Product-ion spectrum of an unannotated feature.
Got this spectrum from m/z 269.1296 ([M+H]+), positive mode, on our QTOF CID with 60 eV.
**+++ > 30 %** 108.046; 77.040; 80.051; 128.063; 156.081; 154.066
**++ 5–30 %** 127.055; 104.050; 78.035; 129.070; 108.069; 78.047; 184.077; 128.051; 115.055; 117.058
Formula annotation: C16H16N2O2. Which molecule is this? N-[(6-phenoxypyridin-3-yl)methyl]cyclopropanecarboxamide. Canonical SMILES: O=C(NCc1ccc(Oc2ccccc2)nc1)C1CC1.
